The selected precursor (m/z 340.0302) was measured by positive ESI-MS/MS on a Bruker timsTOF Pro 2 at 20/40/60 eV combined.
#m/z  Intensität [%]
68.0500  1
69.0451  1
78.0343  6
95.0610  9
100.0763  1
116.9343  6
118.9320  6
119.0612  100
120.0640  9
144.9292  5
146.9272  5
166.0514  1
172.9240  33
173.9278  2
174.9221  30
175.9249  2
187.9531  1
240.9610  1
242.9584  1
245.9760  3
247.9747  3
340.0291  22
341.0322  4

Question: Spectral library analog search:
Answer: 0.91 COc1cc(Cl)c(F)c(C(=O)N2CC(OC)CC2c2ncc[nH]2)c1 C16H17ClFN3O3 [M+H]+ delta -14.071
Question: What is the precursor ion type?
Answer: [M+H]+
Question: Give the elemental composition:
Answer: C13H14BrN3O3
Question: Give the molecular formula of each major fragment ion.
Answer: 172.9240 C5H2BrO2+; 119.0612 C7H7N2+; 95.0610 C5H7N2+
Question: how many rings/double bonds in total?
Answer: 8
Question: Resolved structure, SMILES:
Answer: COC1CC(c2ncc[nH]2)N(C(=O)c2coc(Br)c2)C1
